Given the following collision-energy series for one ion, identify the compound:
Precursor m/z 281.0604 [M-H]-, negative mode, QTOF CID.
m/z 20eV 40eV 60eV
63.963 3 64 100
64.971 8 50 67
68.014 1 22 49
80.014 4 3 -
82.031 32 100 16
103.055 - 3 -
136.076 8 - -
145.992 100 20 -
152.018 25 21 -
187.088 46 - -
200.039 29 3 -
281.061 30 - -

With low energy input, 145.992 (C4H4NO3S-) is the prominent product ion; with high energy input, 63.963 (O2S-) is.
formula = C12H14N2O4S
smiles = c1ccccc1C(CO)NS(=O)(=O)Cc1ccon1
name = N-(2-hydroxy-1-phenylethyl)-1-(1,2-oxazol-3-yl)methanesulfonamide
